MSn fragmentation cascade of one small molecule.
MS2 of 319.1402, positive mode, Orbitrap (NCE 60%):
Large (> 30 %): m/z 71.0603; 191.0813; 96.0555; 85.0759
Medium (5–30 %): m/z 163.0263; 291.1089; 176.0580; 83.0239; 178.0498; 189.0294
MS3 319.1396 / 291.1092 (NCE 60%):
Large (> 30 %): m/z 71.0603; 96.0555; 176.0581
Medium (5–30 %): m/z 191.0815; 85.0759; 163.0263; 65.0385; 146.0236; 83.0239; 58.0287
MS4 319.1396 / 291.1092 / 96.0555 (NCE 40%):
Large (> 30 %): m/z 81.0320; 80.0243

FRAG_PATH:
C15H19N4O4+, minus C2H4 gives C13H15N4O4+
Ion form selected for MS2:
[M+H]+
Formula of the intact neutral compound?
C15H18N4O4
Which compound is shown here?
ethyl 4-{[4-(dimethylamino)-6-methoxy-1,3,5-triazin-2-yl]oxy}benzoate
Structure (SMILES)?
CCOC(=O)c1ccc(Oc2nc(OC)nc(N(C)C)n2)cc1
